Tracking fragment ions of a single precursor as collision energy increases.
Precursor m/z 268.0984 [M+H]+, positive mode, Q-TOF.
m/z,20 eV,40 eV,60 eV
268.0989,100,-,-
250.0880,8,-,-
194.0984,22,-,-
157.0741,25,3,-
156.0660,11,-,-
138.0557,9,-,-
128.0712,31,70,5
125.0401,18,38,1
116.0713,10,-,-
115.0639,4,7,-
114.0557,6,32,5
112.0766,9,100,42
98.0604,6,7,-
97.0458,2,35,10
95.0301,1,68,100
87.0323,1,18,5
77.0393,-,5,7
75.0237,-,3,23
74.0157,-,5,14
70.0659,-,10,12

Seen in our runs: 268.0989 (C13H15FNO4+) tops the low-energy scan, 95.0301 (C6H4F+) tops the high-energy scan.
1. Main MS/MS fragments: 194.0984 C11H13FNO+, 157.0741 C7H11NO3+, 156.0660 C7H10NO3+, 128.0712 C6H10NO2+, 125.0401 C7H6FO+, 116.0713 C5H10NO2+, 114.0557 C5H8NO2+, 112.0766 C6H10NO+
2. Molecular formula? C13H14FNO4
3. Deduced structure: O=C(O)C1CCN(C(=O)COc2cccc(F)c2)C1
